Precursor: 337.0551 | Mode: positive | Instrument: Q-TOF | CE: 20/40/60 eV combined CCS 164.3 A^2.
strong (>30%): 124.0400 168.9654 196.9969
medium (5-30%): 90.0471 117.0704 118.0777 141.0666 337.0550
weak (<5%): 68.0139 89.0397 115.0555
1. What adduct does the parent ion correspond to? [M+H]+
2. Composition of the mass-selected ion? C15H18BrN2O2+
3. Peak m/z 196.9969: C9H10Br+
4. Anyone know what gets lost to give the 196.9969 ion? C6H8N2O2
5. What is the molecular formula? C15H17BrN2O2
6. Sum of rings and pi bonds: 8
7. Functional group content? amide, benzene ring, aryl bromide
8. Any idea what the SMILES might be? CCc1ocnc1C(=O)NCC(C)c1ccc(Br)cc1
